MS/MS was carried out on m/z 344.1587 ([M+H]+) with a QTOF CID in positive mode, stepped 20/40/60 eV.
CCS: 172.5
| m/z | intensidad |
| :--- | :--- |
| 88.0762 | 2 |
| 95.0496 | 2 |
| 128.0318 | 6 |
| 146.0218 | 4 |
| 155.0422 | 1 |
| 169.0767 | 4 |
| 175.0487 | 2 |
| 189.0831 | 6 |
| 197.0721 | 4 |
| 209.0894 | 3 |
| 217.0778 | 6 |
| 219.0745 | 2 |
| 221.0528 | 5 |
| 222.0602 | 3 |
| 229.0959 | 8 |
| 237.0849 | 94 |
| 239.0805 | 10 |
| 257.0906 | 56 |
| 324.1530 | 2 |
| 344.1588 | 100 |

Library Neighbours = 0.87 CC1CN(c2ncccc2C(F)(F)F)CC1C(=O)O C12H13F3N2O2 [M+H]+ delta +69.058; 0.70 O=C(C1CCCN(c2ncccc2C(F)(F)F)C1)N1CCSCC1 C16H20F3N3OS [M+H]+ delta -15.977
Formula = C16H20F3N3O2
Precursor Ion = C16H21F3N3O2+
Fragments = 257.0906 C12H12F3N2O+; 239.0805 C14H11N2O2+; 229.0959 C11H12F3N2+; 222.0602 C11H8F2N2O+; 146.0218 C6H3F3N+
Neutral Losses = C4H9NO (morpholine) to 257.0906
Smiles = CC1CN(c2ncccc2C(F)(F)F)CC1C(=O)N1CCOCC1
